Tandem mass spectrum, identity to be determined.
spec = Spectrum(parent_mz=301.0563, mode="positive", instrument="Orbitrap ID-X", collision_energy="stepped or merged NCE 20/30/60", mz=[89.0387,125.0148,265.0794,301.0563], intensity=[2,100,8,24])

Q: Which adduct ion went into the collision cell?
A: [M+H]+
Q: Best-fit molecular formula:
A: C16H13ClN2S
Q: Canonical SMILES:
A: Cc1nc(SCc2ccc(Cl)cc2)nc2ccccc12
